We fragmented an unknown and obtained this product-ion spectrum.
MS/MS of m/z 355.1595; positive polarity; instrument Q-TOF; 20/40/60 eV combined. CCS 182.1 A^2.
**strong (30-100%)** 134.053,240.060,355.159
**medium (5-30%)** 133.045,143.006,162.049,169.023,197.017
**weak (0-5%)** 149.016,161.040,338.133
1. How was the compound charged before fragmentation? [M+H]+
2. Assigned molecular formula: C18H24ClFN2O2
3. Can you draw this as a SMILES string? CC1(C)COCCN1CCNC(=O)C1CC1c1c(F)cccc1Cl
